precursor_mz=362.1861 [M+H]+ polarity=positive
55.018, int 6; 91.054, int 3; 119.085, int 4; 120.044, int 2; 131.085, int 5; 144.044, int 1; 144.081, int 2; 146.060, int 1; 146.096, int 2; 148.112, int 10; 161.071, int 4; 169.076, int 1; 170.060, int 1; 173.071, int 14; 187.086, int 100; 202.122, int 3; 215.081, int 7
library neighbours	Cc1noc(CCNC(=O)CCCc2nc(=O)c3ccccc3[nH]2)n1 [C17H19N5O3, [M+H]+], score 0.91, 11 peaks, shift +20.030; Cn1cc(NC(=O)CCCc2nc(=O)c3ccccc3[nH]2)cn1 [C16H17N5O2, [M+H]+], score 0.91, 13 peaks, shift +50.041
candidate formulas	C22H23N3O2 (-0.6 ppm), C19H27ClF3N (+1.1 ppm), C13H29ClFN3O5 (+2.3 ppm); 25 CHNOPSFCl formulas within 5 ppm
formula	C22H23N3O2
precursor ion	C22H24N3O2+
diagnostic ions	91.054 = benzyl/tropylium
smiles	CC1CN(C(=O)CCCc2nc3ccccc3c(=O)[nH]2)Cc2ccccc21
instrument	Orbitrap ID-X
collision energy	60% (normalized)
